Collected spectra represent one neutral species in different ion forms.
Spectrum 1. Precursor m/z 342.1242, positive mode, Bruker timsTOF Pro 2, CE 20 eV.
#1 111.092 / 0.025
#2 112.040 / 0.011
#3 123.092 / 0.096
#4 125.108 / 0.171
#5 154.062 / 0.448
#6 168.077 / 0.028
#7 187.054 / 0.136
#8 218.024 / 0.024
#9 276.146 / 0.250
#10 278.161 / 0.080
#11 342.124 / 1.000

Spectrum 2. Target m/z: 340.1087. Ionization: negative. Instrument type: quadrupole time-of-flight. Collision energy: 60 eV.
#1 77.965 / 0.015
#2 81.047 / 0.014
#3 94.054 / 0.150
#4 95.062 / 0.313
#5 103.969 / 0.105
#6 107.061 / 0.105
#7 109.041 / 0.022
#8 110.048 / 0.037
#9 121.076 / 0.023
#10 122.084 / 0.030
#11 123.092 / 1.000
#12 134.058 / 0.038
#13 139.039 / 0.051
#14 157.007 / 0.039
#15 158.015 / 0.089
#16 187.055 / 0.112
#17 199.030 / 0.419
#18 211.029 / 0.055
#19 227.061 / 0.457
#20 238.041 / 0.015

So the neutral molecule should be 341.1169 from 342.1242 as [M+H]+; 341.1160 from 340.1087 as [M-H]-.
Q: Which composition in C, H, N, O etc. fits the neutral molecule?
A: C13H19N5O4S
Q: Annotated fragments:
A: from the [M-H]- precursor, 187.055 C7H11N2O2S-, 123.092 C7H11N2-, 107.061 C6H7N2-, 95.062 C5H7N2-, 94.054 C5H6N2-
Q: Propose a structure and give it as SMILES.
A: CCn1nc(C)c(S(=O)(=O)Nc2cc(C(=O)OC)n(C)n2)c1C
Q: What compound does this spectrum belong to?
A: methyl 3-(1-ethyl-3,5-dimethyl-1H-pyrazole-4-sulfonamido)-1-methyl-1H-pyrazole-5-carboxylate
